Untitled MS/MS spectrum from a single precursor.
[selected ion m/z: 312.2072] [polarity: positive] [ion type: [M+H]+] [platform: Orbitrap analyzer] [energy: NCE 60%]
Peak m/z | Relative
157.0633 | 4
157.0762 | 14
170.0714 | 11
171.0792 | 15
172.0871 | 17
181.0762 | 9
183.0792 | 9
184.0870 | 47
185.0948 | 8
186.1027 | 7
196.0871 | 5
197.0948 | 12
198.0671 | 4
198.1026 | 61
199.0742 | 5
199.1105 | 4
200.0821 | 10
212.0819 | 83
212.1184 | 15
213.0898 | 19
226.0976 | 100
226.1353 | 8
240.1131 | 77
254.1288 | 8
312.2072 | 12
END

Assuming [M+H]+, subtracting the adduct gives 312.2072 - 1.0073 = 311.1999 Da for the neutral.
Candidate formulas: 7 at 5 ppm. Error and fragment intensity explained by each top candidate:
C11H27ClFN7 -0.4 ppm, 56%
C19H25N3O +0.5 ppm, 99%
C9H23F2N9O +1.8 ppm, 79%
Note: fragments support C19H25N3O best. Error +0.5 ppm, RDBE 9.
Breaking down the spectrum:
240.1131 C14H14N3O+, loss of C5H12
226.0976 C13H12N3O+, loss of C6H14
213.0898 C12H11N3O+, loss of C7H15
212.0819 C12H10N3O+, loss of C7H16
198.1026 C12H12N3+, loss of C7H14O
184.0870 C11H10N3+, loss of C8H16O
172.0871 C10H10N3+, loss of C9H16O
Bond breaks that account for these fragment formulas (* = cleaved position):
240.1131 *c1nc(N)c(C#N)c(-c2ccco2)c1CCCC
172.0871 *c1nc(N)c(C#N)c(*)c1CCCC
State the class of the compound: Pyridines and derivatives / 3-pyridinecarbonitriles
The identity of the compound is CCCCCc1nc(N)c(C#N)c(-c2ccco2)c1CCCC, formula C19H25N3O.
